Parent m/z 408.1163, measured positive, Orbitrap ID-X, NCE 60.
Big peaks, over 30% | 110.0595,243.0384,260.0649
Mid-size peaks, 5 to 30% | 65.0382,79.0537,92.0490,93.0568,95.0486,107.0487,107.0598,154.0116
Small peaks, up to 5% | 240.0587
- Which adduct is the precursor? [M+H]+
- Deduce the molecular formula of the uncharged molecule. C22H18FN3O2S
- From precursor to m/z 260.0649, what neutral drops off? C9H8O2
- How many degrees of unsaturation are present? 15
- Structural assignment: O=C(CCOc1ccccc1)N(Cc1ccccn1)c1nc2c(F)cccc2s1
